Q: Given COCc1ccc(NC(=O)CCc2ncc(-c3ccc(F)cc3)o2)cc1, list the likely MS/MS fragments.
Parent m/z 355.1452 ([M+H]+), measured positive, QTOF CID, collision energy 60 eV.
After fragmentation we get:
       m/z    rel_int
   89.0397          3
  101.0395         13
  115.0550          3
  121.0456        100
  123.0252         10
  135.0613          4
  176.0516          9
